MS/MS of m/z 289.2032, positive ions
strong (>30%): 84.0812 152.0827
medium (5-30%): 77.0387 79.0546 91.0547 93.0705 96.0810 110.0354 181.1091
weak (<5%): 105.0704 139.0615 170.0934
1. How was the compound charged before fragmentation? [M+H]+
2. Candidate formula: C16H24N4O
3. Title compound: 4-(2,3-dicyclopropylazetidine-1-carbonyl)-5-methyl-1-(propan-2-yl)-1H-1,2,3-triazole
4. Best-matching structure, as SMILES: Cc1c(C(=O)N2CC(C3CC3)C2C2CC2)nnn1C(C)C
5. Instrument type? Bruker timsTOF Pro 2
6. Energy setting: 40 eV
7. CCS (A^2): 171.7
